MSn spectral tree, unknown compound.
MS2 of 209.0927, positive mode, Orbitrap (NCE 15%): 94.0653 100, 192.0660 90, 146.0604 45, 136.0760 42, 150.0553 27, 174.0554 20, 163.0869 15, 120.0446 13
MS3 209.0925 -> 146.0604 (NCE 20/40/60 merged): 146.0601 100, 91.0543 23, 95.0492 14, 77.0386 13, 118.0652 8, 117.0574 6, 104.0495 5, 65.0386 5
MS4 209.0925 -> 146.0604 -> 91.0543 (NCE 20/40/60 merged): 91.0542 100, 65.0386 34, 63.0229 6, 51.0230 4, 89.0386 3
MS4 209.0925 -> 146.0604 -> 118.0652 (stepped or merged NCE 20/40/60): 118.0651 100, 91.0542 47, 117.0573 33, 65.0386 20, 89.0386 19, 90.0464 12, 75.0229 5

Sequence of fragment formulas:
C10H13N2O3+ -(CH5NO2)-> C9H8NO+ -(C2HNO)-> C7H7+
C10H13N2O3+ -(CH5NO2)-> C9H8NO+ -(CO)-> C8H8N+
Question: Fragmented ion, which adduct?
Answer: [M+H]+
Question: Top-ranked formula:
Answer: C10H12N2O3
Question: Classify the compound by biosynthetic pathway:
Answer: Amino acids and Peptides > Small peptides > Aminoacids
Question: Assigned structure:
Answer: Nc1ccccc1C(=O)CC(N)C(=O)O
